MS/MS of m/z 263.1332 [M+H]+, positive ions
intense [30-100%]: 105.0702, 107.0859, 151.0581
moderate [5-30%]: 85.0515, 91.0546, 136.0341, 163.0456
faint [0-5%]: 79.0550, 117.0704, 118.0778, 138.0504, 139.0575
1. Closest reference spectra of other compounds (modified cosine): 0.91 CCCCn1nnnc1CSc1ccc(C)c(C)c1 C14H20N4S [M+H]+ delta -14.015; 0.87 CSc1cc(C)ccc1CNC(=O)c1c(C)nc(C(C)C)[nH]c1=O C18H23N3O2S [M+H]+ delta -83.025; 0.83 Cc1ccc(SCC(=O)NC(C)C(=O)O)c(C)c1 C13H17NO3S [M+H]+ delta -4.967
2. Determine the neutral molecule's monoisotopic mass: 262.1252
3. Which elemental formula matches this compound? C13H18N4S
4. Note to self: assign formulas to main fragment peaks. 151.0581 C9H11S+, 107.0859 C8H11+, 105.0702 C8H9+
5. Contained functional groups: thioether, benzene ring
6. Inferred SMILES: CCCn1nnnc1CSc1cc(C)ccc1C
7. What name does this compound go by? 5-{[(2,5-dimethylphenyl)sulfanyl]methyl}-1-propyl-1H-1,2,3,4-tetrazole
8. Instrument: Bruker timsTOF Pro 2
9. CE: 40 eV
10. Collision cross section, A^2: 157.4
